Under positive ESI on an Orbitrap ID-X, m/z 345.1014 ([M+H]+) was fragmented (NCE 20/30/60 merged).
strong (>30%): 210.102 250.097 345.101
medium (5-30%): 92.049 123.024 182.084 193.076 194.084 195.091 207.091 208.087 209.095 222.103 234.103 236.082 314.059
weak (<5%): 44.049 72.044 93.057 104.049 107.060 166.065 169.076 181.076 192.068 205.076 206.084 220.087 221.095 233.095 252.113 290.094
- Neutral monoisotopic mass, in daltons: 344.0943
- What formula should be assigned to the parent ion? C16H17N4O3S+
- Major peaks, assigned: 250.097 C15H12N3O+; 234.103 C15H12N3+; 222.103 C14H12N3+; 210.102 C13H12N3+; 193.076 C13H9N2+
- Formula: C16H16N4O3S
- Anyone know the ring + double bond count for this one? 11
- Does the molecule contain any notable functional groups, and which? amide; sulfonamide; benzene ring; pyrazole
- Structure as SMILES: CNS(=O)(=O)CC(=O)Nc1ccc(-n2ncc3ccccc32)cc1
